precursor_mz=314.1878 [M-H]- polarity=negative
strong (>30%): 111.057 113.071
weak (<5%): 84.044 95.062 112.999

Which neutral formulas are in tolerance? C11H25N9S (-0.9 ppm), C18H25N3O2 (+1.3 ppm), C16H24F3N3 (+9.0 ppm); 18 CHNOPSFCl formulas within 10 ppm
What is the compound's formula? C18H25N3O2
RDBE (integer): 8
Proposed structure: O=C(CNC(=O)NCC1(Cc2ccccc2)CCC1)NC1CC1
Compound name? 2-({[(1-benzylcyclobutyl)methyl]carbamoyl}amino)-N-cyclopropylacetamide
Instrument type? Bruker timsTOF Pro 2
CE: 40 eV
CCS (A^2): 181.7
